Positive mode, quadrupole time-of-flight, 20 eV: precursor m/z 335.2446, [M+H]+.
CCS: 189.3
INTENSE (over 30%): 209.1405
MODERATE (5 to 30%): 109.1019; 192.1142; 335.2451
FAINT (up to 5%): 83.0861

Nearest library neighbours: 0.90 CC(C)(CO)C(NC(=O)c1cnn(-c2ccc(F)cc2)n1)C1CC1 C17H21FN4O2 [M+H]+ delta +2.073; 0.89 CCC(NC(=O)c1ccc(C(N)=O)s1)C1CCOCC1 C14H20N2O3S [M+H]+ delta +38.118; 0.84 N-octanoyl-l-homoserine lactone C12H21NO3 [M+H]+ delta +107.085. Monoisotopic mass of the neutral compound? 334.2369. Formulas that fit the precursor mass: C18H30N4O2 (+1.3 ppm), C15H31FN4O3 (-2.1 ppm), C11H27FN10O (+6.0 ppm), C18H35FO2S (+9.4 ppm); 14 CHNOPSFCl formulas within 10 ppm. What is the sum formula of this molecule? C18H30N4O2. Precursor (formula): C18H31N4O2+. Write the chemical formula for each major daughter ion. 209.1405 C10H17N4O+; 192.1142 C10H14N3O+; 109.1019 C8H13+. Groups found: amide, alcohol. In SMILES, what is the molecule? C(C1CCCC1)n1nnc(C(=O)NC(C2CC2)C(C)(C)CO)c1C. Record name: 1-(cyclopentylmethyl)-N-(1-cyclopropyl-3-hydroxy-2,2-dimethylpropyl)-5-methyl-1H-1,2,3-triazole-4-carboxamide.
